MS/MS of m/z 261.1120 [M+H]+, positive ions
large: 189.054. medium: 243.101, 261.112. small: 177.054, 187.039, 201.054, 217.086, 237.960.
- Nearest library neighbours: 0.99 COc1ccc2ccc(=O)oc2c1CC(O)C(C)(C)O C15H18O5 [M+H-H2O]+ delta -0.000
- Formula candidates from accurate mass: C15H16O4 (-0.5 ppm), C6H18FN4O4P (-0.9 ppm), C10H19F3O2S (-4.1 ppm); 11 CHNOPSFCl formulas within 5 ppm
- Give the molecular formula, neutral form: C15H16O4
- npclassifier: Shikimates and Phenylpropanoids; Coumarins; Simple coumarins
- Anyone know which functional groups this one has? methoxy; benzene ring; epoxide
- 2D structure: c1cc(OC)c(CC2OC2(C)C)c2oc(=O)ccc12
- Can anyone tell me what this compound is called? Meranzin
- Natural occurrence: Murraya gleniei, Murraya paniculata, among others
- Instrument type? Orbitrap ID-X
- Collision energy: 15% (normalized)
